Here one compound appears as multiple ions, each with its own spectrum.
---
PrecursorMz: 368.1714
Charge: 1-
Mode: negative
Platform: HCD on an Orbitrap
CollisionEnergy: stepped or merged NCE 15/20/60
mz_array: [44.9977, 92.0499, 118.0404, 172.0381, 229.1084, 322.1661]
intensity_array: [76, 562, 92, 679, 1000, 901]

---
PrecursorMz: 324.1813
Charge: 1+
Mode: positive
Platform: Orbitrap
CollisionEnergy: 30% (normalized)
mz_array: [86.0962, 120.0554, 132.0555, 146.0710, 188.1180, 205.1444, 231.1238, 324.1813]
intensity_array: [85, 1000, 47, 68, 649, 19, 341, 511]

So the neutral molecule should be 323.1732 from 368.1714 as [M+HCOO]-, 323.1740 from 324.1813 as [M+H]+.
formula: C18H21N5O
fragments: from the [M+H]+ precursor, 231.1238 C12H15N4O+; 188.1180 C11H14N3+; 146.0710 C8H8N3+; 120.0554 C6H6N3+; 86.0962 C5H12N+
smiles: CC(C)CC(NC(=O)Nc1ccccc1)c1nnc2ccccn12
